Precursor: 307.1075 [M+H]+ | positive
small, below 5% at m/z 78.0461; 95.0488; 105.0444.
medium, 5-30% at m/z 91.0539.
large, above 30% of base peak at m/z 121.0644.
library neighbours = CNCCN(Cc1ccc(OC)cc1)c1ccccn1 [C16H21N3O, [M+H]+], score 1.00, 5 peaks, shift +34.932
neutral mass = 306.1004
formula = C18H14N2O3
precursor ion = C18H15N2O3+
diagnostic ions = 121.0644 = methoxybenzyl, 91.0539 = benzyl/tropylium
smiles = COc1ccc(Cn2cnc3c(=O)oc4ccccc4c32)cc1
instrument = Orbitrap ID-X
collision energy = merged NCE 15/20/60
